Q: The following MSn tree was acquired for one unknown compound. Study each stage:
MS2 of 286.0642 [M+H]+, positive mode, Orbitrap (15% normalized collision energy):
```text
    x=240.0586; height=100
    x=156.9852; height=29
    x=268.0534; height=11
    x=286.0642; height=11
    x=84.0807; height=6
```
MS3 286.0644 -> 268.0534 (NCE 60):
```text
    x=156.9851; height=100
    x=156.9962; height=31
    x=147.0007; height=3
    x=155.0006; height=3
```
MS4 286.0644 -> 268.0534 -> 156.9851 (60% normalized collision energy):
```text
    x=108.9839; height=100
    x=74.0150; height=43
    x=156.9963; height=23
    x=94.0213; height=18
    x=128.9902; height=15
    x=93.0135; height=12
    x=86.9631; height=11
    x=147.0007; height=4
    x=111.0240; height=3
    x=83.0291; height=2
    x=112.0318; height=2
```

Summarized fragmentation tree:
C13H14ClFNO3+ -(H2O)-> C13H12ClFNO2+ -(C6H9NO)-> C7H3ClFO+
Q: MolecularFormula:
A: C13H13ClFNO3
Q: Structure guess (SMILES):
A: c1(F)cccc(C(=O)NC2(C(=O)O)CCCC2)c1Cl
